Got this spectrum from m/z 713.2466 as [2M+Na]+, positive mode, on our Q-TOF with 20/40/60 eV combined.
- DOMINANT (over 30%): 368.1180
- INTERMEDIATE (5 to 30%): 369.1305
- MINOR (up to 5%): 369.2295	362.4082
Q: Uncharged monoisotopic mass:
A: 345.1289
Q: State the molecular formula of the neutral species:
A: C18H17F2N3O2
Q: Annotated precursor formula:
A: C36H34F4N6NaO4+
Q: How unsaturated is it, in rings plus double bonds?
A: 11
